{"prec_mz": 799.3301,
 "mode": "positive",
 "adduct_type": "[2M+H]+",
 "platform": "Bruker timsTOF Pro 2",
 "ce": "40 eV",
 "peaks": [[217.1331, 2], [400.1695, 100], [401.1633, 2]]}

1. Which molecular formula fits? C21H25N3O3S
2. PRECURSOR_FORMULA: C42H51N6O6S2+
3. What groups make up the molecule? amide; sulfone; tertiary amine; aniline nitrogen; benzene ring; piperazine
4. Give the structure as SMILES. C1CN(CC)CCN1c1ccc(C(=O)NC2CS(=O)(=O)c3ccccc32)cc1
